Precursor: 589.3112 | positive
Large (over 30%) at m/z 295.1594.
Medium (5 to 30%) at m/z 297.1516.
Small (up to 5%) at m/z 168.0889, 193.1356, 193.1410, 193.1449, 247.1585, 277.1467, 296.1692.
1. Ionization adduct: [2M+H]+
2. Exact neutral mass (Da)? 294.1514
3. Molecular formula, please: C14H22N4OS
4. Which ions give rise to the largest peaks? 295.1594 C14H23N4OS+, 193.1449 C10H17N4+
5. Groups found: amide; thioether; piperidine
6. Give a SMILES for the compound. CSC(C)C(=O)N1CCC(c2nnc3n2CCC3)CC1
7. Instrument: Bruker timsTOF Pro 2
8. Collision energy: 40 eV
9. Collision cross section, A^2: 235.5
